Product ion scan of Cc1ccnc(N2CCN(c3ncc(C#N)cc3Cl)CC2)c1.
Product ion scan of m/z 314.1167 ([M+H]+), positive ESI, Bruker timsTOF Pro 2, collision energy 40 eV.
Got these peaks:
  Peak m/z     I(rel)      label
================================
   180.033        100  C8H7ClN3+
   135.092         41   C8H11N2+
   153.023         15  C7H6ClN2+
    92.050          8     C6H6N+
   154.019          8  C6H5ClN3+
   144.057          6
   161.108          5  C10H13N2+
   178.017          3  C8H5ClN3+
   136.991          2  C6H2ClN2+
   145.068          2
CCS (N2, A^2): 178.5
